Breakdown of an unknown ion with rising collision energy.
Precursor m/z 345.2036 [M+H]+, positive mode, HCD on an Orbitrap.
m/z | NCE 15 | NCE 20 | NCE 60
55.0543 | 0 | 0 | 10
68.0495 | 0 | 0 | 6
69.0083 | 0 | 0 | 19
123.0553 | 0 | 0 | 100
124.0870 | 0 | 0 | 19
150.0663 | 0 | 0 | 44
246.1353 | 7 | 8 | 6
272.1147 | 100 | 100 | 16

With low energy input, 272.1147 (C13H14N5O2+) is the prominent product ion; with high energy input, 123.0553 (C6H7N2O+) is.
FORMULA: C17H24N6O2
SMILES: C1CC1c1cc(NC(=O)NC(C)(C)C)n(-c2nc(C)c(C)c(=O)[nH]2)n1
